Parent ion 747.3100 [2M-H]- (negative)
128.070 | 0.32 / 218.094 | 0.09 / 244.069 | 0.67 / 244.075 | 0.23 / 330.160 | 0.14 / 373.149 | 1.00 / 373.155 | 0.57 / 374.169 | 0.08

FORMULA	C18H22N4O5
FRAGMENTS	218.094 C11H12N3O2-
RDBE	10
SMILES	CN(CC(=O)N1CCC(C(=O)O)CC1)C(=O)c1ccc2[nH]c(=O)n(C)c2c1
INSTRUMENT	Bruker timsTOF Pro 2
COLLISION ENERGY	60 eV
CCS	256.6
